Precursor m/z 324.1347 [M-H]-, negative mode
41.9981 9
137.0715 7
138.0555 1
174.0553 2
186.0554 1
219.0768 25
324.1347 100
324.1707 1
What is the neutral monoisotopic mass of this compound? 325.1426
Possible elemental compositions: C14H23F3NO2P (+0.4 ppm), C13H20ClN7O (+0.6 ppm), C18H19N3O3 (-2.0 ppm), C8H20ClF4N7 (+4.6 ppm); 20 CHNOPSFCl formulas within 5 ppm
Formula: C18H19N3O3
Write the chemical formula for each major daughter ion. 219.0768 C11H11N2O3-, 137.0715 C7H9N2O-, 41.9981 CNO-
Propose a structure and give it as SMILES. O=C(Nc1onc2c1CCCC2)C1CC(=O)N(c2ccccc2)C1
Putative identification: 5-oxo-1-phenyl-N-(4,5,6,7-tetrahydro-2,1-benzoxazol-3-yl)pyrrolidine-3-carboxamide
MS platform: Orbitrap ID-X
CE: NCE 20
